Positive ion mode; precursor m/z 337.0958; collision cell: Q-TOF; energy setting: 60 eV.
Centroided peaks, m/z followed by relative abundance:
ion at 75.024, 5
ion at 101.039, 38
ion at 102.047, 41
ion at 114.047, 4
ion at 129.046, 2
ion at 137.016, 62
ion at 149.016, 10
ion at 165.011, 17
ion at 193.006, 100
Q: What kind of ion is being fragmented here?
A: [M+H]+
Q: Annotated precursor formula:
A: C16H18ClN2O4+
Q: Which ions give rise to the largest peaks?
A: 193.006 C10H6ClO2+, 165.011 C9H6ClO+, 149.016 C9H6Cl+, 137.016 C8H6Cl+, 114.047 C9H6+, 102.047 C8H6+, 101.039 C8H5+, 75.024 C6H3+
Q: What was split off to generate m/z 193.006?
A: C6H12N2O2
Q: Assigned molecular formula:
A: C16H17ClN2O4
Q: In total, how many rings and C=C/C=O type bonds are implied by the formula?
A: 9
Q: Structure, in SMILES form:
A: Cc1c(C(=O)N2CCCC(O)(C(N)=O)C2)oc2c(Cl)cccc12
